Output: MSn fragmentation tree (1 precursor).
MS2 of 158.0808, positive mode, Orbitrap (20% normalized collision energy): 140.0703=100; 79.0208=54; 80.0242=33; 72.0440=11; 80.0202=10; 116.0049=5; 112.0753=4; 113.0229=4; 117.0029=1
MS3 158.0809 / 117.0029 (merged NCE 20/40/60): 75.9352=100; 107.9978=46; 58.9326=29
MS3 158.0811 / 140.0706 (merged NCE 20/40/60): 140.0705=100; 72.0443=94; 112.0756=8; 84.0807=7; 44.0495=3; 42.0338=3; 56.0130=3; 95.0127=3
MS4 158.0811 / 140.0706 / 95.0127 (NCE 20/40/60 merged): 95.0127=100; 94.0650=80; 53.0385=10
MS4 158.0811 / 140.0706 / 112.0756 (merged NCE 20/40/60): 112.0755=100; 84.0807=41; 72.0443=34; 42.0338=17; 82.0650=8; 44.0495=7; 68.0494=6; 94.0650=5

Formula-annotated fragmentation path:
C7H12NO3+, minus H2O gives C7H10NO2+, minus C2H7N gives C5H3O2+
C7H12NO3+, minus H2O gives C7H10NO2+, minus CO gives C6H10NO+
Question: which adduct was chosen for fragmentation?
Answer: [M+H]+
Question: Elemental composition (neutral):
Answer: C7H11NO3
Question: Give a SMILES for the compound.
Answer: CN(C)C(=O)C1CC1C(=O)O
